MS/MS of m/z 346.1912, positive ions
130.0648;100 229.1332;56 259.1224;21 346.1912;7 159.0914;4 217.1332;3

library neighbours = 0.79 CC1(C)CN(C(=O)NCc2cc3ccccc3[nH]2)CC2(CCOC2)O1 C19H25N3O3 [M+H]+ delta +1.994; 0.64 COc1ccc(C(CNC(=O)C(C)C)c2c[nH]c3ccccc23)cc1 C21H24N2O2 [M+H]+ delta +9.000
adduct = [M+H]+
formula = C22H23N3O
smiles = CCCC(=O)N(Cc1cccc2[nH]ccc12)Cc1cccc2[nH]ccc12
instrument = Orbitrap ID-X
collision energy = NCE 15%
